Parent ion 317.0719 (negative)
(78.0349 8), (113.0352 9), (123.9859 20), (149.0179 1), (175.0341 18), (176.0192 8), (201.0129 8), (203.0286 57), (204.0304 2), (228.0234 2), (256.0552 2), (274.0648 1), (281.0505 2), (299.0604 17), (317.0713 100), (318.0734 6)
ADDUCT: [M-H]-
CANDIDATE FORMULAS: C14H14N4O3S (+1.6 ppm), C12H19N2O4PS (-3.6 ppm), C14H14F4N2S (-6.9 ppm), C10H16ClN6O2P (+9.7 ppm); 75 CHNOPSFCl formulas within 10 ppm
FORMULA: C14H14N4O3S
FRAGMENTS: 299.0604 C14H11N4O2S-, 203.0286 C10H7N2OS-, 175.0341 C9H7N2S-, 123.9859 C5H2NOS-, 113.0352 C4H5N2O2-
NEUTRAL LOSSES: H2O (water) to 299.0604
SMILES: CC(NC(=O)c1sccc1NC(=O)c1ccncc1)C(N)=O
INSTRUMENT: Bruker timsTOF Pro 2
COLLISION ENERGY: 20/40/60 eV combined
CCS: 170.2
